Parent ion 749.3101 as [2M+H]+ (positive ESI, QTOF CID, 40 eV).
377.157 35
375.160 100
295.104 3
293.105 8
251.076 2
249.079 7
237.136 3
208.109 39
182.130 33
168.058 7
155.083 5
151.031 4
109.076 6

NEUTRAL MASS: 374.1510
FORMULA: C19H23ClN4O2
FRAGMENTS: 293.105 C15H18ClN2O2+; 249.079 C13H14ClN2O+; 182.130 C9H16N3O+; 168.058 C9H11ClN+; 155.083 C7H11N2O2+; 151.031 C9H8Cl+; 109.076 C6H9N2+
RDBE: 10
NAME: N-[(1R,2S)-2-(4-chlorophenyl)cyclopropyl]-2-methyl-2-(1-methyl-1H-pyrazol-4-yl)morpholine-4-carboxamide
SMILES: C1COC(C)(c2cnn(C)c2)CN1C(=O)NC1CC1c1ccc(Cl)cc1
